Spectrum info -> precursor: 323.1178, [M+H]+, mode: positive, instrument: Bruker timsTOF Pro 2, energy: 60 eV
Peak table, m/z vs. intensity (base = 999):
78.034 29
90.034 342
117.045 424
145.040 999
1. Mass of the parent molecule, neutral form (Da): 322.1100
2. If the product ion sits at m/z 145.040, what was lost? C6H14N2O2S
3. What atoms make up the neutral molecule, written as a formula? C14H18N4O3S
4. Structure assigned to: N-ethyl-1-{pyrazolo[1,5-a]pyridine-3-carbonyl}pyrrolidine-3-sulfonamide
5. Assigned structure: CCNS(=O)(=O)C1CCN(C(=O)c2cnn3ccccc23)C1
